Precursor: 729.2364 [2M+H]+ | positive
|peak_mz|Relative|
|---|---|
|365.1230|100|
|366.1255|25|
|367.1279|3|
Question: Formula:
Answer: C17H15F3N4O2
Question: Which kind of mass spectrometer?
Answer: Bruker timsTOF Pro 2
Question: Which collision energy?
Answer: 20 eV
Question: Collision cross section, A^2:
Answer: 252.7
